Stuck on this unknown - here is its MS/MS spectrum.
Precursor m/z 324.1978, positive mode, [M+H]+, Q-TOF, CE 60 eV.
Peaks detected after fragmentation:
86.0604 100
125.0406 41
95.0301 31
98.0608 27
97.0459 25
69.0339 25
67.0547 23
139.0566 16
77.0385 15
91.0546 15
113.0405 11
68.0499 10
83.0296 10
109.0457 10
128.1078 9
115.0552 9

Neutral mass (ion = [M+H]+): 324.1978 - 1.0073 = 323.1905 Da.
Mass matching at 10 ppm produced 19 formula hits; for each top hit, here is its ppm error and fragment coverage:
C18H26FNO3 +2.6 ppm, 100%
C16H23F2N5 -5.0 ppm, 78%
C21H25NO2 +6.2 ppm, 80%
The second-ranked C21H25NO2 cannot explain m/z 95.0301, whereas C18H26FNO3 assigns it as C6H4F+.
Final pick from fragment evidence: C18H26FNO3, at +2.6 ppm, RDBE 6.
With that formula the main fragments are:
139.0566 C8H8FO+, loss of C10H19NO2
125.0406 C7H6FO+, loss of C11H21NO2
98.0608 C5H8NO+, loss of C13H19FO2
97.0459 C6H6F+, loss of C12H21NO3
95.0301 C6H4F+, loss of C12H23NO3
86.0604 C4H8NO+, loss of C14H19FO2
77.0385 C6H5+, loss of C12H22FNO3; phenyl
69.0339 C4H5O+, loss of C14H22FNO2
67.0547 C5H7+, loss of C13H20FNO3
Matched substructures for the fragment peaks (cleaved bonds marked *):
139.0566 *CCOc1ccccc1F
125.0406 *COc1ccccc1F
97.0459 *c1ccccc1F
95.0301 *c1ccccc1F
Identified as CC(C)N(C(=O)CCCOc1ccccc1F)C1CCOCC1 (molecular formula C18H26FNO3).
